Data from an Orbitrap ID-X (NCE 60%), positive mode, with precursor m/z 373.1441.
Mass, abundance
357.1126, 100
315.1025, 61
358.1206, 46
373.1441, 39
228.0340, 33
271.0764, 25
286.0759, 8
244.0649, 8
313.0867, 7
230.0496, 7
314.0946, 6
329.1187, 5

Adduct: [M+H]+
Neutral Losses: CH3 (a methyl radical) to 358.1206
Formula: C17H20N6O2S
Rdbe: 11
Smiles: CC(C)(O)c1cc2nc(-c3cnc(N)nc3)nc(N3CCOCC3)c2s1
